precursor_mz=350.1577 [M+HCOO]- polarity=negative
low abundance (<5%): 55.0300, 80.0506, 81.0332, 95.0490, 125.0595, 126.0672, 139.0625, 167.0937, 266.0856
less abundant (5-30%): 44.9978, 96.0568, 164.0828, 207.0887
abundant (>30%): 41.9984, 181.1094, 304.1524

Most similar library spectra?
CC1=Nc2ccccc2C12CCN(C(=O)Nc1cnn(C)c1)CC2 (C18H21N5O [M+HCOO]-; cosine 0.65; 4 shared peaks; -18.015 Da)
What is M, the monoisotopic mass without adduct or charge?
305.1600
Possible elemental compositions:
C10H23ClF3N5 (+0.3 ppm), C13H19N7O2 (-1.7 ppm), C8H19F4N7O (+2.5 ppm), C12H23N3O6 (+2.7 ppm); 10 CHNOPSFCl formulas within 5 ppm
Anyone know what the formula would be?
C13H19N7O2
Any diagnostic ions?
41.9984 = cyanate
Which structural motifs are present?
methoxy; urea; pyrazole
Structure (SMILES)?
COCc1nc2n(n1)CC(NC(=O)Nc1cnn(C)c1)CC2
Instrument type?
Orbitrap ID-X, MSn scans merged into one pseudo-MS2
Which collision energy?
NCE 15/20/40/60 merged
